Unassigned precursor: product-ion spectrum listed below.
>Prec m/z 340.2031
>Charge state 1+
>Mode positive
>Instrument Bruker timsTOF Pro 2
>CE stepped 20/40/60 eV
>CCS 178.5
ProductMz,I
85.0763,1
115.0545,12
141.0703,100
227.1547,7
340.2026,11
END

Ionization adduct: [M+H]+
Exact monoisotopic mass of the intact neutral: 339.1947
Parent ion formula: C20H26N3O2+
Product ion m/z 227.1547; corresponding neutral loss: C5H7NO2
What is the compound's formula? C20H25N3O2
What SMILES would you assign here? N(C(C)=O)C(C)C(=O)N1CCN(Cc2cccc3ccccc23)CC1
Compound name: N-(1-{4-[(naphthalen-1-yl)methyl]piperazin-1-yl}-1-oxopropan-2-yl)acetamide
